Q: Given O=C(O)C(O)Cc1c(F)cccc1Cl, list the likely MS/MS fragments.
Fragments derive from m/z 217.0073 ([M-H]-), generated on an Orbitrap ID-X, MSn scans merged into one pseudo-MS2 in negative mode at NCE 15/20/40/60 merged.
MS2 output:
<peaks>
#1 44.998 ... 2 CHO2-
#2 72.993 ... 9 C2HO3-
#3 128.991 ... 59 C6H3ClF-
#4 141.011 ... 100
#5 150.995 ... 6 C8H4ClO-
#6 153.011 ... 89 C8H6ClO-
#7 169.006 ... 44 C8H6ClO2-
#8 197.000 ... 44 C9H6ClO3-
#9 217.006 ... 3 C9H7ClFO3-
</peaks>
